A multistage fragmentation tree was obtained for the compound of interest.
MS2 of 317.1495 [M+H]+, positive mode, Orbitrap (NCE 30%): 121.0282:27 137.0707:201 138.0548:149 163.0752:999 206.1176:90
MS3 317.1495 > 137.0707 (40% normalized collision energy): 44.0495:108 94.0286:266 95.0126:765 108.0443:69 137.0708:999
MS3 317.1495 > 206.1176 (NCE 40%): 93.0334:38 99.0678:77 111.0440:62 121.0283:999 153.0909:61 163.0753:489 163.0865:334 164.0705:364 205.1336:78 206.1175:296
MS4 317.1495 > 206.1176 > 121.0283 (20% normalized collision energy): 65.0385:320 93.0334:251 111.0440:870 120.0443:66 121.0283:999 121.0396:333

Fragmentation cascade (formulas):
C17H21N2O4+ -(C10H12O3)-> C7H9N2O+
C17H21N2O4+ -(C5H5NO2)-> C12H16NO2+ -(C5H11N)-> C7H5O2+
formula: C17H20N2O4
smiles: CCCOc1cccc(C(=O)NCCNC(=O)c2ccco2)c1
